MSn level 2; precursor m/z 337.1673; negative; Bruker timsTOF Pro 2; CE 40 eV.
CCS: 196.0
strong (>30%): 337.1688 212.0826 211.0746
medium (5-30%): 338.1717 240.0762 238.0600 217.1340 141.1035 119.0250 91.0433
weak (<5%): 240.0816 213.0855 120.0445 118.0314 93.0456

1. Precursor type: [M-H]-
2. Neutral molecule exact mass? 338.1743
3. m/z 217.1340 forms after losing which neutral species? C6H4N2O
4. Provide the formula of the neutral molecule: C19H22N4O2
5. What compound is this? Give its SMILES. CN1CCCCC1C(=O)Nc1cccc(C(=O)Nc2ccccn2)c1
